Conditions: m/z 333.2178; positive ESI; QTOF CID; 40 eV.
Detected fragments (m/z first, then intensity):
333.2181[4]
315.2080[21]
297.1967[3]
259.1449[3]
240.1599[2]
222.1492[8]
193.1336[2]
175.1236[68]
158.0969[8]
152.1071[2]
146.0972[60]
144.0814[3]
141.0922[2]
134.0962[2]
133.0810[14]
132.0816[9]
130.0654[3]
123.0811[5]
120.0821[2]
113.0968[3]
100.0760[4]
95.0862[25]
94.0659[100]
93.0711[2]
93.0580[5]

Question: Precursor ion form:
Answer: [M+H]+
Question: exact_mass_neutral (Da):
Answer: 332.2100
Question: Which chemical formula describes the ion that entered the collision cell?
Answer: C19H29N2O3+
Question: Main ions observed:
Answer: 315.2080 C19H27N2O2+; 222.1492 C13H20NO2+; 175.1236 C11H15N2+; 158.0969 C11H12N+; 146.0972 C10H12N+; 132.0816 C9H10N+; 95.0862 C7H11+; 94.0659 C6H8N+
Question: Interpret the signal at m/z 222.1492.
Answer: C13H20NO2+
Question: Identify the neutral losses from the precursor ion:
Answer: H2O (water) to 315.2080
Question: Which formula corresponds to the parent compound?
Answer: C19H28N2O3
Question: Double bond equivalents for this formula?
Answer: 7
Question: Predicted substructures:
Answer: amide; alcohol; pyridine; piperidine
Question: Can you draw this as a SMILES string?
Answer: CC(C)C1OCCC1C(=O)N1CCC(O)(Cc2ccncc2)CC1
